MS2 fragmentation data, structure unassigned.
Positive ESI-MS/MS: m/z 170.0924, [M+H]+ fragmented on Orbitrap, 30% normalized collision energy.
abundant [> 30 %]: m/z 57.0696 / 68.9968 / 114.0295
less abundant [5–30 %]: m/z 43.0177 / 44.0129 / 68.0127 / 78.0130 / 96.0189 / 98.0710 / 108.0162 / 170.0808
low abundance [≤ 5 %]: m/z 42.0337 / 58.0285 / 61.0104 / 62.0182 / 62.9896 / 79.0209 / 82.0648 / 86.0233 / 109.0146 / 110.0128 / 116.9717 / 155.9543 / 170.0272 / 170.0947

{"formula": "C7H11N3O2", "smiles": "CC(C)(C)n1cc(C(=O)O)nn1"}
